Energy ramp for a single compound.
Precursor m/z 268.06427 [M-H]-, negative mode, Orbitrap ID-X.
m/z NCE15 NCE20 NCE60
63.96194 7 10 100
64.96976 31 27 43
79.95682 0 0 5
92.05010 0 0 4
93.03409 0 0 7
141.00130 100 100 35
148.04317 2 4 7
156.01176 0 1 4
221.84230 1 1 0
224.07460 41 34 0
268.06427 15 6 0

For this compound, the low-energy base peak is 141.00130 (C6H5O2S-) and the high-energy base peak is 63.96194 (O2S-).
Q: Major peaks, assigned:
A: 224.07460 C11H14NO2S-, 141.00130 C6H5O2S-, 64.96976 HO2S-, 63.96194 O2S-
Q: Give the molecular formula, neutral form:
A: C12H15NO4S
Q: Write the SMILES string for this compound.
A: c1ccc(C(=O)O)c(S(=O)(=O)N2CCCCC2)c1
